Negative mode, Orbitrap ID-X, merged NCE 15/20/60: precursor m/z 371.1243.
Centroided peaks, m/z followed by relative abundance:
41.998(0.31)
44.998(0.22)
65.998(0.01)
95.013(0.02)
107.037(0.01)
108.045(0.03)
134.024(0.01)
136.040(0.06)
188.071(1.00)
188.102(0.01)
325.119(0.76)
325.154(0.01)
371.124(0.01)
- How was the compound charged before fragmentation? [M+HCOO]-
- Enter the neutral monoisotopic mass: 326.1267
- Any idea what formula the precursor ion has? C19H19N2O6-
- For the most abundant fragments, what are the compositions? 325.119 C18H17N2O4-, 188.071 C11H10NO2-, 136.040 C7H6NO2-, 44.998 CHO2-, 41.998 CNO-
- What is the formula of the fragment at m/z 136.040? C7H6NO2-
- Substructure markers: 41.998 = cyanate
- Molecular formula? C18H18N2O4
- Can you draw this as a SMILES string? O=C(NCC1(O)CCc2ccccc21)Nc1ccc2c(c1)OCO2
